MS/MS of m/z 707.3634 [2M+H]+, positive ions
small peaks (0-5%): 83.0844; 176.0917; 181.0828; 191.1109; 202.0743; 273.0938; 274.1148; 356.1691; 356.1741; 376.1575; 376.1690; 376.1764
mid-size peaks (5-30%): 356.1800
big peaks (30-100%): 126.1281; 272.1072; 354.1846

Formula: C17H27N3O3S
Precursor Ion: C34H55N6O6S2+
Fragments: 354.1846 C17H28N3O3S+; 126.1281 C8H16N+; 83.0844 C6H11+
Groups: amide; tertiary amine; sulfonamide; benzene ring
Smiles: Cc1cc(S(N)(=O)=O)cc(NC(=O)CN(C)C2CCCCC2)c1C
Instrument: Bruker timsTOF Pro 2
Collision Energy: 60 eV
Ccs: 261.3
